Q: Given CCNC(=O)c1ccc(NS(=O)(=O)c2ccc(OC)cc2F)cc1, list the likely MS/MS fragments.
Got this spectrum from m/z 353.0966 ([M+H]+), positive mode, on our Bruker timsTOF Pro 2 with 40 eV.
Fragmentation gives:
strong: 119.0373; 141.0352; 164.0951; 189.0019 [C7H6FO3S+]; 308.0387 [C14H11FNO4S+] | medium: 91.0420 [C6H5N+]; 92.0498 [C6H6N+]; 93.0579; 125.0402 [C7H6FO+]; 135.0922 [C8H11N2+]; 173.0071 [C7H6FO2S+]; 181.9904 [C7H4NO3S+] | weak: 95.0300 [C6H4F+]; 107.0606 [C6H7N2+]; 118.0294; 137.0839; 149.0709 [C8H9N2O+]; 163.0867 [C9H11N2O+]; 190.9978; 310.0371
CCS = 186.8
